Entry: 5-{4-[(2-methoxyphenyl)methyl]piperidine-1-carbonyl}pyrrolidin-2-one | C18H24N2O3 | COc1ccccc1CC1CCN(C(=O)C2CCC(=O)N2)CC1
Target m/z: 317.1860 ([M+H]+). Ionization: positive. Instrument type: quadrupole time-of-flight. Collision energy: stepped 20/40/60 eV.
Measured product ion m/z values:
206.155 = 100; 317.187 = 67; 84.045 = 32; 121.066 = 9; 91.055 = 7; 147.081 = 2
